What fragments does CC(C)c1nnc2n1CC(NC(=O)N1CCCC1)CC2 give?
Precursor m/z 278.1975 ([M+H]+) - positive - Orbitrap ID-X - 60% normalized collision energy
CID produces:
[55.0543, 14] "C4H7+"
[68.0495, 4] "C4H6N+"
[72.0808, 6] "C4H10N+"
[98.0602, 7] "C5H8NO+"
[122.0714, 5] "C6H8N3+"
[125.0949, 18] "C6H11N3+"
[138.1028, 5] "C7H12N3+"
[149.0950, 4]
[164.1186, 24] "C9H14N3+"
[191.0931, 8] "C9H11N4O+"
[192.1009, 11] "C9H12N4O+"
[207.1244, 100] "C10H15N4O+"
